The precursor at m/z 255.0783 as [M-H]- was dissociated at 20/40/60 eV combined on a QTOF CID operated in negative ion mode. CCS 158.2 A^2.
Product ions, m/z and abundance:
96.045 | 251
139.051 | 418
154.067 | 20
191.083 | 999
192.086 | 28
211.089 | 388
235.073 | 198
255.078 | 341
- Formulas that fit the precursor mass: C11H13FN2O4 (-1.4 ppm), C12H14F2N2S (+3.9 ppm), C13H17ClO3 (-4.1 ppm), C11H16ClF3O (+5.5 ppm); 26 CHNOPSFCl formulas within 10 ppm
- Deduce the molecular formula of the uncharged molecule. C11H13FN2O4
- Can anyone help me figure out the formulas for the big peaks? 235.073 C11H11N2O4-; 211.089 C10H12FN2O2-; 191.083 C10H11N2O2-; 139.051 C6H7N2O2-; 96.045 C5H6NO-
- Degree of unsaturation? 6
- Detected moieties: carboxylic acid, amide, pyrrolidine
- Identify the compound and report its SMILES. Cc1noc(C)c1C(=O)N1CCC(F)(C(=O)O)C1
